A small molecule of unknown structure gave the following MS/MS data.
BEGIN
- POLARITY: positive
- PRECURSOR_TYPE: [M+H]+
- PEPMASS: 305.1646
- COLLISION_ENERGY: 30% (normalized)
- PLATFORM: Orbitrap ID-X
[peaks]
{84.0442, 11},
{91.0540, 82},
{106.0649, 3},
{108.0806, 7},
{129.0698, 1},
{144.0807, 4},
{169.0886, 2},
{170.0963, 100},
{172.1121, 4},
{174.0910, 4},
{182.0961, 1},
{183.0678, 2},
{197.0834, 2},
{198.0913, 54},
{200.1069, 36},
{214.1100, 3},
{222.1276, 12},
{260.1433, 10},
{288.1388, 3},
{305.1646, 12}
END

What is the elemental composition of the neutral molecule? C20H20N2O
Proposed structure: Cn1cc(C2CCC(=O)N2Cc2ccccc2)c2ccccc21
